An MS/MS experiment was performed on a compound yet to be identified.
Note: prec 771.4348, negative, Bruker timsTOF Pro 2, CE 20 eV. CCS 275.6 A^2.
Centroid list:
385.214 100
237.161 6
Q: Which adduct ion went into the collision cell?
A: [2M-H]-
Q: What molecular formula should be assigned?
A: C22H30N2O4
Q: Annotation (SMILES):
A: O=C(NCC(C(=O)O)c1ccccc1)C1CCC(NC(=O)C2CCCC2)CC1
